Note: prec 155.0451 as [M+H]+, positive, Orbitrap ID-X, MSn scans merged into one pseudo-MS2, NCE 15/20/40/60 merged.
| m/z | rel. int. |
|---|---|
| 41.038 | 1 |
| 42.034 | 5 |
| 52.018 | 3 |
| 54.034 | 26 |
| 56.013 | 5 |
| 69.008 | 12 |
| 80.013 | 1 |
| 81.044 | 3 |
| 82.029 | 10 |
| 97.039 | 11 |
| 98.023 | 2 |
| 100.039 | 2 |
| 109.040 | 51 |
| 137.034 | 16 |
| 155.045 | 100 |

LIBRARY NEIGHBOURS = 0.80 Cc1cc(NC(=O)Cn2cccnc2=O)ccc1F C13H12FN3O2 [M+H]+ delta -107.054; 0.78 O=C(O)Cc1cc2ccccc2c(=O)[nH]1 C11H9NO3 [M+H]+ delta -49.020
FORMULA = C6H6N2O3
RDBE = 5
SMILES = O=C(O)Cn1cccnc1=O
